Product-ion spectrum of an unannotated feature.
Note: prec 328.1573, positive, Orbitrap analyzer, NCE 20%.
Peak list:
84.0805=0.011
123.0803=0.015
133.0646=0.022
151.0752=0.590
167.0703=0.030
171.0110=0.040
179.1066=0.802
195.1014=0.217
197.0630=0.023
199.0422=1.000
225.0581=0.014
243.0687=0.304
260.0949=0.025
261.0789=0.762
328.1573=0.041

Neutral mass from [M+H]+: 328.1573 - 1.0073 = 327.1500 Da.
Tolerance 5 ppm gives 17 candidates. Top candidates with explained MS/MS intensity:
C16H25NO4S -1.2 ppm, 80%
C14H19F2N5O2 -2.0 ppm, 74%
C15H23FN3O2P -3.6 ppm, 46%
Note: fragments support C16H25NO4S best. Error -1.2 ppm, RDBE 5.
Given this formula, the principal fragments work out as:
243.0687 C11H15O4S+, loss of C5H11N
199.0422 C9H11O3S+, loss of C7H15NO
179.1066 C11H15O2+, loss of C5H11NO2S
151.0752 C9H11O2+, loss of C7H15NO2S
For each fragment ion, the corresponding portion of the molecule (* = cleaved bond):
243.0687 *S(=O)(=O)c1cc(OCC)c(C)cc1OCC
179.1066 *c1cc(OCC)c(C)cc1OCC
Note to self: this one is CCOc1cc(S(=O)(=O)NC2CCCC2)c(OCC)cc1C, C16H25NO4S.
